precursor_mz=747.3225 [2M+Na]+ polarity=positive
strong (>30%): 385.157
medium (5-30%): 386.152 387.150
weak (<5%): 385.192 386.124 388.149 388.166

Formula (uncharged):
C19H26N2O3S
Instrument:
Bruker timsTOF Pro 2
Which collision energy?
60 eV
CCS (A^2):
264.1
